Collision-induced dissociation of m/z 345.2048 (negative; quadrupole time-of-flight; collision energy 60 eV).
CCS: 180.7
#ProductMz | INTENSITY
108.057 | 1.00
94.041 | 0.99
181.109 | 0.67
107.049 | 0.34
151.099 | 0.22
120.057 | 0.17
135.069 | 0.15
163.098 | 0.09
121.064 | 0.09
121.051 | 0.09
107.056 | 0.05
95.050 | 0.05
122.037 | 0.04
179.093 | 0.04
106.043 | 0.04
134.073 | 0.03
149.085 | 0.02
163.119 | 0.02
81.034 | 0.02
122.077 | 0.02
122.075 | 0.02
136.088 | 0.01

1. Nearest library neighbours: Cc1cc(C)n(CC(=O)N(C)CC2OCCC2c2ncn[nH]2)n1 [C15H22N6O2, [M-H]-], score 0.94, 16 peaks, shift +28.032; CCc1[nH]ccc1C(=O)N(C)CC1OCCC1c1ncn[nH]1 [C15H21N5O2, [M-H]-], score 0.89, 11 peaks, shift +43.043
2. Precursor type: [M-H]-
3. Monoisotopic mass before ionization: 346.2117
4. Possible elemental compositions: C17H26N6O2 (+1.0 ppm), C15H31N4O3P (-3.8 ppm), C17H28F6 (+7.4 ppm), C15H25F3N6 (+8.1 ppm), C17H31FN2O2S (+8.8 ppm); 26 CHNOPSFCl formulas within 10 ppm
5. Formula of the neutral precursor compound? C17H26N6O2
6. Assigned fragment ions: 181.109 C8H13N4O-; 163.098 C8H11N4-; 151.099 C7H11N4-; 135.069 C6H7N4-; 120.057 C6H6N3-; 108.057 C5H6N3-; 95.050 C6H7O-; 94.041 C4H4N3-
7. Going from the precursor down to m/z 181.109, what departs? C9H12N2O
8. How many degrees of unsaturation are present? 8
9. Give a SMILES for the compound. CCn1nc(C)c(CC(=O)N(C)CC2OCCC2c2ncn[nH]2)c1C
